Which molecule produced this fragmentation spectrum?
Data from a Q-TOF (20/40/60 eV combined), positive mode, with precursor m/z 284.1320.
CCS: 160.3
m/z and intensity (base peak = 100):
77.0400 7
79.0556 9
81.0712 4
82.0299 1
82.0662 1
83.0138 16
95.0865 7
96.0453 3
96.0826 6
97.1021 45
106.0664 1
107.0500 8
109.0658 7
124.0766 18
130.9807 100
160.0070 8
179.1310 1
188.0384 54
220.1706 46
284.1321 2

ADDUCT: [M+H]+
FORMULA: C14H21NO3S
GROUPS: sulfonamide; furan
SMILES: C1CCCC(CN(CC=C)S(=O)(=O)c2ccco2)C1
